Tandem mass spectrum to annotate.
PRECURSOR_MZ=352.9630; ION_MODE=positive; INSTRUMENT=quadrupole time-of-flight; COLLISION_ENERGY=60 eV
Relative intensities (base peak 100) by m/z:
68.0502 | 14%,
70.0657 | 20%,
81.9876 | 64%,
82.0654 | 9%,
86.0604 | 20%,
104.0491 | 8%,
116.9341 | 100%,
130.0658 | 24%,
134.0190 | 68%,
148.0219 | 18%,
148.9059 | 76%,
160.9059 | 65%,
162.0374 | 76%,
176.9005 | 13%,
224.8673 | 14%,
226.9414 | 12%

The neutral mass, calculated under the [M+H]+ assumption, is 352.9630 - 1.0073 = 351.9557 Da.
Allowing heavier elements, C10H13BrN2O3S2 fits at +1.8 ppm (RDBE 5).
Fragments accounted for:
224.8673 C4H2BrO2S2+, loss of C6H12N2O
160.9059 C4H2BrS+, loss of C6H12N2O3S
86.0604 C4H8NO+, loss of C6H6BrNO2S2
82.0654 C5H8N+, loss of C5H6BrNO3S2
81.9876 C4H2S+, loss of C6H12BrN2O3S
70.0657 C4H8N+, loss of C6H6BrNO3S2; pyrrolinium (proline/pyrrolidine immonium)
68.0502 C4H6N+, loss of C6H8BrNO3S2
Structure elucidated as CNC(=O)C1CCN(S(=O)(=O)c2ccc(Br)s2)C1; its formula is C10H13BrN2O3S2.
The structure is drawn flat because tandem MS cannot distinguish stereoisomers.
